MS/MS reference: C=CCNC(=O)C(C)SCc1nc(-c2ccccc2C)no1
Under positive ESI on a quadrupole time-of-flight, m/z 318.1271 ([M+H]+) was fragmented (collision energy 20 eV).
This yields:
strong (>30%): 158.0644 [C7H12NOS+]
medium (5-30%): 70.0657 [C4H8N+] 84.0813 [C5H10N+] 133.0772 [C8H9N2+] 160.0609 186.0589
weak (<5%): 130.0691 [C6H12NS+]
